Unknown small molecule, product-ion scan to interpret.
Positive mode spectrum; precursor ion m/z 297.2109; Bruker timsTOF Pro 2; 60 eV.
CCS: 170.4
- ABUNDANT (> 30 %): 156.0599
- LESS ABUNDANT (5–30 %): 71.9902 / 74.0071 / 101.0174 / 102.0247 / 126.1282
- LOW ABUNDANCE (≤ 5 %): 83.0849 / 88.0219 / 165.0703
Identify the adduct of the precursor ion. [M+H]+. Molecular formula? C15H28N4S. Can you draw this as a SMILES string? CCc1nsc(N(CCN2CCCCCC2)C(C)C)n1.
